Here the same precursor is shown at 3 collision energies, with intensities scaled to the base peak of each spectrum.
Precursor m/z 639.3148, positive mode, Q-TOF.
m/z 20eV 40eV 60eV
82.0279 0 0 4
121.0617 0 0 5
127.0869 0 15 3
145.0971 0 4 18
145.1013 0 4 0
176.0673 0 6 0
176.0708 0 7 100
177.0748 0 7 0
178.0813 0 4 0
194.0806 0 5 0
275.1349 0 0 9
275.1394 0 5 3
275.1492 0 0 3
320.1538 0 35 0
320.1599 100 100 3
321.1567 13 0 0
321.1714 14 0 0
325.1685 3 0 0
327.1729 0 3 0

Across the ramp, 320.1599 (C16H22N3O4+) is the base peak at the low end and 176.0708 (C10H10NO2+) at the high end.
Question: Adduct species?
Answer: [2M+H]+
Question: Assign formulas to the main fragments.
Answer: 320.1599 C16H22N3O4+; 176.0708 C10H10NO2+; 145.0971 C6H13N2O2+; 127.0869 C6H11N2O+
Question: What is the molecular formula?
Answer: C16H21N3O4
Question: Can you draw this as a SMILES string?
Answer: NC(=O)C1(O)CCCN(C(=O)c2cc3c([nH]c2=O)CCCC3)C1
Question: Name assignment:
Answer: 3-hydroxy-1-(2-oxo-1,2,5,6,7,8-hexahydroquinoline-3-carbonyl)piperidine-3-carboxamide
